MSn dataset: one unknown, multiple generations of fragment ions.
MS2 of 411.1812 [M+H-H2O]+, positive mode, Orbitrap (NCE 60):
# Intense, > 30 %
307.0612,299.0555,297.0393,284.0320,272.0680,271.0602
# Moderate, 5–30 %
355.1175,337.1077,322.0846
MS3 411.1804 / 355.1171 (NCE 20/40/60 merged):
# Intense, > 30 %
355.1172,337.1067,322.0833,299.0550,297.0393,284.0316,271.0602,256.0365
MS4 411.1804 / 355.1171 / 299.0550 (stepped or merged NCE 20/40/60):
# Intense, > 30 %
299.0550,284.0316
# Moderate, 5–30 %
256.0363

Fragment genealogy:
C24H27O6+, minus C4H8 gives C20H19O6+, minus C4H8 gives C16H11O6+
Q: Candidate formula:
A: C24H28O7
Q: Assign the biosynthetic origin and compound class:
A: Shikimates and Phenylpropanoids; Xanthones
Q: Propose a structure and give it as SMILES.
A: CC(C)(O)CCc1c(O)cc2oc3cc(O)c(OC)c(CC=C(C)C)c3c(=O)c2c1O
Q: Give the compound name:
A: Cratoxylone
Q: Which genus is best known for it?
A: Garcinia
